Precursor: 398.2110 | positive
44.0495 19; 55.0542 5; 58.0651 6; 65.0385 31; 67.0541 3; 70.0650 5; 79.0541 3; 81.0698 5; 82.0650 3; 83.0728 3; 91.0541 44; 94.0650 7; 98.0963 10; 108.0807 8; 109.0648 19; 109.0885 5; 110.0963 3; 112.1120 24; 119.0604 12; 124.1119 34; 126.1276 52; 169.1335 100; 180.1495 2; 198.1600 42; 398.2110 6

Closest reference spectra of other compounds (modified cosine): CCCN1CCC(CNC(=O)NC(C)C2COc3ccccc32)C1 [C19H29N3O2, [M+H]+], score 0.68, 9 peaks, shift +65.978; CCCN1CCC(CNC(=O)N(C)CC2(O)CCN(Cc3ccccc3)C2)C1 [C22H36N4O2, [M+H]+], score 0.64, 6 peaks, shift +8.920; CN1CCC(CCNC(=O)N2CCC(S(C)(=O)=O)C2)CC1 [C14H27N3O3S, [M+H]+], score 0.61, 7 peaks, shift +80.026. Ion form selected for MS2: [M+H]+. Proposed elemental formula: C19H31N3O4S. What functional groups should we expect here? amide, alcohol, tertiary amine, sulfonamide, benzene ring, piperidine. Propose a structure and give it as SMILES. Cc1ccc(S(=O)(=O)NC(C(=O)NCC2(C)CCN(C)CC2)C(C)O)cc1. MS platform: Orbitrap ID-X, MSn scans merged into one pseudo-MS2. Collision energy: NCE 20/40/45/60 merged.
